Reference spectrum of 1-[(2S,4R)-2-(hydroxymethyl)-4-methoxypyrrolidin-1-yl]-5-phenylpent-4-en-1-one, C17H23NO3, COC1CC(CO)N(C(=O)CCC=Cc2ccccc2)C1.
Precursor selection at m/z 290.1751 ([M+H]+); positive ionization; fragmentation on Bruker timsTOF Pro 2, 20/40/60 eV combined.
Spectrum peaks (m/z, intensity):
80.0496 3
82.0656 13
91.0546 20
100.0762 20
114.0919 10
115.0546 26
117.0704 45
131.0860 5
132.1022 100
272.1639 2
290.1750 47
CCS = 244.4
